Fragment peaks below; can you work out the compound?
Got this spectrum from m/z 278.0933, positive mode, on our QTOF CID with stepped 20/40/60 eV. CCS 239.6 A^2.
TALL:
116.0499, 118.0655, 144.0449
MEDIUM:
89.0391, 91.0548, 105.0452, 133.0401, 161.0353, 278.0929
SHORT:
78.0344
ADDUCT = [M+H]+
FORMULA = C16H11N3O2
SMILES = c1(NC(=O)c2ccc3[nH]ccc3c2)cc(C#N)ccc1O
